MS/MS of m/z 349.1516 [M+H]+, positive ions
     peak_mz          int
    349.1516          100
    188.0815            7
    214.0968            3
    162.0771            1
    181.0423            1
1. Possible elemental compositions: C18H30Cl2S (-0.6 ppm), C17H16N8O (-1.1 ppm), C13H24ClF3N2O3 (+4.5 ppm); 30 CHNOPSFCl formulas within 5 ppm
2. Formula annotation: C17H16N8O
3. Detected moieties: piperazine, furan
4. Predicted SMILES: c1coc(-c2ccc(N3CCN(c4ccc5nncn5n4)CC3)nn2)c1
5. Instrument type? Orbitrap ID-X
6. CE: NCE 20%
